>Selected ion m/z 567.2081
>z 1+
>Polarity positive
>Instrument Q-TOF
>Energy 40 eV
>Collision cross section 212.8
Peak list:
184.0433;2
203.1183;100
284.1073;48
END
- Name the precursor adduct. [2M+H]+
- Anyone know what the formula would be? C12H17N3O3S
- Which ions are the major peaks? 203.1183 C12H15N2O+
- Identify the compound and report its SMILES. c1(CS(N)(=O)=O)ccc(CNC(=O)N2CCC2)cc1
